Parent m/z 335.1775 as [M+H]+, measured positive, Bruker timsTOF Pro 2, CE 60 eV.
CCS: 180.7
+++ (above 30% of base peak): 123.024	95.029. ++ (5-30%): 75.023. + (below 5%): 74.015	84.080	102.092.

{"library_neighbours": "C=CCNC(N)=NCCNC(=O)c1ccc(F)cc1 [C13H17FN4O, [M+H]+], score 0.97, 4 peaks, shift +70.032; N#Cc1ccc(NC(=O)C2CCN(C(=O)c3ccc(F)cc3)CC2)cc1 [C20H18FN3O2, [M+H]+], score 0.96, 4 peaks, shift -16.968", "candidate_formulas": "C18H23FN2O3 (+2.9 ppm), C15H28Cl2N4 (+3.4 ppm), C11H26N8S2 (-5.9 ppm); 39 CHNOPSFCl formulas within 10 ppm", "formula": "C18H23FN2O3", "smiles": "CC1CN(C(=O)C2CCN(C(=O)c3ccc(F)cc3)CC2)CCO1"}
